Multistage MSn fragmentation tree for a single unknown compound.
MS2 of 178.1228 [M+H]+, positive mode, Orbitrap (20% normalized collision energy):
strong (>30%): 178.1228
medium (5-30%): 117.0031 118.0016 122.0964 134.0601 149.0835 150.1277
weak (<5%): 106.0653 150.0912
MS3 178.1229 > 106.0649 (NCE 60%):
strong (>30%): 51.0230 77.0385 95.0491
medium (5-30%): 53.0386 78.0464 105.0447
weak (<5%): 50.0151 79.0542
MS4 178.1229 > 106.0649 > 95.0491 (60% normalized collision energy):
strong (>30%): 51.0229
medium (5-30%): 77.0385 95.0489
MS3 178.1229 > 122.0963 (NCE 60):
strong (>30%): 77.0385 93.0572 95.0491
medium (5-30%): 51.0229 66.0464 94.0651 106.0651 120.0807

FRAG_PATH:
C11H16NO+ -(C4H8O)-> C7H8N+
C11H16NO+ -(C3H4O)-> C8H12N+
Q: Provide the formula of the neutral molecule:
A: C11H15NO
Q: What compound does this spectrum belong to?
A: 4-(Diethylamino)benzaldehyde
Q: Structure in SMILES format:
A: CCN(CC)c1ccc(C=O)cc1
